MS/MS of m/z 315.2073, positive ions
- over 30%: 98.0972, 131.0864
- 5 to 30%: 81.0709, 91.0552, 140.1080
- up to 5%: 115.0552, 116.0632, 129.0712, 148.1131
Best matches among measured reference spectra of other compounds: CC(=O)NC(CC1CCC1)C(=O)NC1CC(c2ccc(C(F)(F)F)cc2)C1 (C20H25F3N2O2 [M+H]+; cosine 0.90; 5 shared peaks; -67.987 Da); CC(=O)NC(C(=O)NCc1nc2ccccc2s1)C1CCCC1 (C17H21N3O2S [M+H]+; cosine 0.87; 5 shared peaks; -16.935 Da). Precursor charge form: [M+H]+. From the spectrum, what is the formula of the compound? C19H26N2O2. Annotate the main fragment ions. 140.1080 C8H14NO+, 131.0864 C10H11+, 98.0972 C6H12N+, 91.0552 C7H7+, 81.0709 C6H9+. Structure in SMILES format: CC(=O)NC(CC1CCC1)C(=O)NC1CC(c2ccccc2)C1. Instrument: Bruker timsTOF Pro 2. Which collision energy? 40 eV. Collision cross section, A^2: 186.9.
